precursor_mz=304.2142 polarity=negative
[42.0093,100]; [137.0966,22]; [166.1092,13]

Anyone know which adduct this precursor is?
[M-H]-
What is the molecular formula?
C16H27N5O
Product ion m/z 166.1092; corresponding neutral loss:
C9H14O
Best-matching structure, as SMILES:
CC1CCCCC1CC(=O)N1CCCC(Cc2nn[nH]n2)C1
Which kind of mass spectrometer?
Orbitrap ID-X
Which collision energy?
NCE 60
